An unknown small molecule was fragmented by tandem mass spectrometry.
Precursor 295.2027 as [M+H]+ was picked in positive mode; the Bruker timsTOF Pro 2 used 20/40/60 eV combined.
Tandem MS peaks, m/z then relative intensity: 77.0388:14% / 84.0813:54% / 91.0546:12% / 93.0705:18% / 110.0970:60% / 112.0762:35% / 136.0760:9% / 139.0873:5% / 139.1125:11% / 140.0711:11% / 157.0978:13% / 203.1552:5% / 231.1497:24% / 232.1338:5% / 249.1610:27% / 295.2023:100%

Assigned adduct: [M+H]+. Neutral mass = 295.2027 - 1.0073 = 294.1954 Da.
15 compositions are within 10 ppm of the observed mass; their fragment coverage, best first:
C16H26N2O3 +3.7 ppm, 90%
C10H27N6O2P +7.2 ppm, 77%
C9H23FN8O2 +8.9 ppm, 77%
C9H26N8OS +1.3 ppm, 71%
C11H24F2N6O -8.6 ppm, 62%
Fragment-based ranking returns C16H26N2O3; error = +3.7 ppm, RDBE = 5.
Given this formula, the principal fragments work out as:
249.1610 C14H21N2O2+, loss of ethanol (C2H6O)
231.1497 C14H19N2O+, loss of C2H8O2
112.0762 C6H10NO+, loss of C10H17NO2
110.0970 C7H12N+, loss of C9H15NO3
93.0705 C7H9+, loss of C9H18N2O3
84.0813 C5H10N+, loss of C11H17NO3; tetrahydropyridinium (piperidine type)
77.0388 C6H5+, loss of C10H22N2O3
What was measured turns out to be CCOC1CC(NC(=O)C2(C)CCCNC2=O)C12CCC2, i.e. C16H26N2O3.
